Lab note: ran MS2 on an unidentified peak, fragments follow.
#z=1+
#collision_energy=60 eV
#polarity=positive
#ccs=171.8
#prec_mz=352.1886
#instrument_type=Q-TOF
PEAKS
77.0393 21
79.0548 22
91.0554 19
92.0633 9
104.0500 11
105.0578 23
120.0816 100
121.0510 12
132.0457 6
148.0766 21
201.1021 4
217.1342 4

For [M+H]+ the neutral molecule weighs 352.1886 - 1.0073 = 351.1813.
formula_candidates=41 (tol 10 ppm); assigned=C18H21N7O; error=+1.6 ppm; rdbe=12
Subformula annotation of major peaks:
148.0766 C9H10NO+, loss of C9H12N6
121.0510 C5H5N4+, loss of C13H17N3O
120.0816 C8H10N+, loss of C10H12N6O
105.0578 C7H7N+, loss of C11H15N6O
91.0554 C7H7+, loss of C11H15N7O
79.0548 C6H7+, loss of C12H15N7O
77.0393 C6H5+, loss of C12H17N7O; phenyl
Explained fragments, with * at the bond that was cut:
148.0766 *C(=O)c1cccc(N(C)C)c1
121.0510 *c1ccc2nncn2n1
120.0816 *c1cccc(N(C)C)c1
79.0548 *c1cccc(*)c1
It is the C18H21N7O compound drawn as CN(C)c1cccc(C(=O)N2CCN(c3ccc4nncn4n3)CC2)c1.
